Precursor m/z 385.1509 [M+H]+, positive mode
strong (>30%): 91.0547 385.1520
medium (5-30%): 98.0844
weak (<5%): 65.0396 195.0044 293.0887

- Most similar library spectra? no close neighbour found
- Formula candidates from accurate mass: C17H22F2N4O2S (+1.2 ppm), C9H21ClF4N8O2 (+6.3 ppm), C16H27Cl2F5 (+6.8 ppm); 120 CHNOPSFCl formulas within 10 ppm
- Neutral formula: C17H22F2N4O2S
- Major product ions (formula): 293.0887 C10H15F2N4O2S+; 98.0844 C5H10N2+; 91.0547 C7H7+
- Translate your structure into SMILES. O=S(=O)(c1cnn(CC(F)F)c1)N1CCCN(Cc2ccccc2)CC1
- Instrument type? Bruker timsTOF Pro 2
- Collision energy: 20/40/60 eV combined
- CCS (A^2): 186.0
